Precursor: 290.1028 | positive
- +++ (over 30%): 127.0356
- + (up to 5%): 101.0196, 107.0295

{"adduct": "[M+H]+", "candidate_formulas": "C8H12F5N5O (-2.3 ppm), C13H17F2NO2S (+2.5 ppm), C9H16N5O4P (+5.3 ppm), C8H18ClF2N5S (+5.4 ppm), C13H12FN5O2 (-6.8 ppm); 33 CHNOPSFCl formulas within 10 ppm", "formula": "C13H17F2NO2S", "fragments": "127.0356 C7H5F2+", "smiles": "N(CC)(Cc1cccc(F)c1F)C1CCS(=O)(=O)C1", "name": "3-{[(2,3-difluorophenyl)methyl](ethyl)amino}-1lambda6-thiolane-1,1-dione", "instrument": "Bruker timsTOF Pro 2", "collision_energy": "40 eV", "ccs": "158.7"}
